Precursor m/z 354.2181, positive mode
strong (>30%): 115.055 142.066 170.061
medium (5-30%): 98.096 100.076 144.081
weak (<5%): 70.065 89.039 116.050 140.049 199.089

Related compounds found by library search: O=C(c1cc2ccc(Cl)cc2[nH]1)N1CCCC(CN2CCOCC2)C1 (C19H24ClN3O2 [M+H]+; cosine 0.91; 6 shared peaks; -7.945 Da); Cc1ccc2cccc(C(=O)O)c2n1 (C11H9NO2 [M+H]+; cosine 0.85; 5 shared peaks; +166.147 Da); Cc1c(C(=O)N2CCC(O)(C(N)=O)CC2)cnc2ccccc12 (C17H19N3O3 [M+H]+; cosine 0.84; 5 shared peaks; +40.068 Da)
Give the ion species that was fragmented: [M+H]+
Which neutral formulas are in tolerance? C13H29ClFN7O (+0.6 ppm), C21H27N3O2 (+1.4 ppm), C18H31N3O2S (-8.1 ppm); 32 CHNOPSFCl formulas within 10 ppm
Suggest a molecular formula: C21H27N3O2
Hallmark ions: 100.076 = methylene-morpholinium
Candidate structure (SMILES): C1COCCN1CC1CCCN(C(=O)Cc2cnc3ccccc3c2)C1
MS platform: Bruker timsTOF Pro 2
Energy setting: 60 eV
CCS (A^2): 178.9
